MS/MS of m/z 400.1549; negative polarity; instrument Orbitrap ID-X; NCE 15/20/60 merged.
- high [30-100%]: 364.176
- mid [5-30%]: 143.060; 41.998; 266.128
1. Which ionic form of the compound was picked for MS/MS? [M+Cl]-
2. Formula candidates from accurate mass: C11H25FN9O2P (+0.6 ppm), C20H23N5O2 (+0.9 ppm), C12H24F5N5O2 (+1.3 ppm), C9H26ClF2N9O2 (-3.0 ppm); 22 CHNOPSFCl formulas within 5 ppm
3. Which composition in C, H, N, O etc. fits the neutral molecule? C20H23N5O2
4. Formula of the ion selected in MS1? C20H23ClN5O2-
5. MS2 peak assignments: 364.176 C20H22N5O2-, 41.998 CNO-
6. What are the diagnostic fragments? 41.998 = cyanate
7. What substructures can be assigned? amide; benzene ring; pyrazole
8. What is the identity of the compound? N-[1-(3-ETHYL-1,2,4-OXADIAZOL-5-YL)CYCLOHEXYL]-3-PHENYL-1H-PYRAZOLE-5-CARBOXAMIDE
9. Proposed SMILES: CCc1noc(C2(NC(=O)c3cc(-c4ccccc4)n[nH]3)CCCCC2)n1
